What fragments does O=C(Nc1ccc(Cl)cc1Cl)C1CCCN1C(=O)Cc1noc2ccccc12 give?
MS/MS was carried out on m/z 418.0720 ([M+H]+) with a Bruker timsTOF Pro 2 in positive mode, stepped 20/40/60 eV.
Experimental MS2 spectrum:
70.0653,0.50 <C4H8N+>;98.0700,0.03;104.0482,0.03 <C7H6N+>;112.0871,0.11
119.0858,0.19;132.0449,0.15 <C8H6NO+>;141.1131,0.37;142.1211,0.02
229.0970,1.00;257.0918,0.09 <C14H13N2O3+>
Collision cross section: 205.7
